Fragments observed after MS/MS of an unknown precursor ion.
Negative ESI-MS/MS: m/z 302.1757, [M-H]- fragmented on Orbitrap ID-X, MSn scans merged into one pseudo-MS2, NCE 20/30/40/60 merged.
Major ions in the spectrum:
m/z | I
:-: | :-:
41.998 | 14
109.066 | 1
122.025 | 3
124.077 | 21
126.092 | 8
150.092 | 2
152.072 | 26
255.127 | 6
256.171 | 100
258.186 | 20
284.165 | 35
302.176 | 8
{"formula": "C18H25NO3", "smiles": "CC(CCc1ccccc1)NC(=O)C1CCCCC1C(=O)O"}
